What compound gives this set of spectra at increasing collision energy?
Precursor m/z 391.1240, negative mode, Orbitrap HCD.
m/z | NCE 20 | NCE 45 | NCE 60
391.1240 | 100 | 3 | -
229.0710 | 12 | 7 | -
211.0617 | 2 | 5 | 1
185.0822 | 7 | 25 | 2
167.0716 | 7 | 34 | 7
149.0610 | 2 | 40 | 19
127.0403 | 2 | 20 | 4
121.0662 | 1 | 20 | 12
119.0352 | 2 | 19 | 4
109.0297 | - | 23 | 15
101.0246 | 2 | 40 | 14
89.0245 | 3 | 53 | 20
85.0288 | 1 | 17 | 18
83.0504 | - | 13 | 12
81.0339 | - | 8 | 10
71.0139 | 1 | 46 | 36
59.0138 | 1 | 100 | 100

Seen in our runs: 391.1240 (C16H23O11-) tops the low-energy scan, 59.0138 (C2H3O2-) tops the high-energy scan.
Q: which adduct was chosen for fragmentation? [M-H]-. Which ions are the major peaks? 229.0710 C10H13O6-; 185.0822 C9H13O4-; 167.0716 C9H11O3-; 149.0610 C9H9O2-; 127.0403 C6H7O3-; 121.0662 C8H9O-; 119.0352 C4H7O4-; 109.0297 C6H5O2-. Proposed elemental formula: C16H24O11. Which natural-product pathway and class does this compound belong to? Terpenoids; Monoterpenoids; Iridoids monoterpenoids. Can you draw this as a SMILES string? OC1CC(C)(O)C2C(OC3OC(CO)C(O)C(O)C3O)OC=C(C(=O)O)C12. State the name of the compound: Shanzhiside. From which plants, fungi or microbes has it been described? Gardenia jasminoides, Barleria lupulina, Phlomoides hamosa, among others.
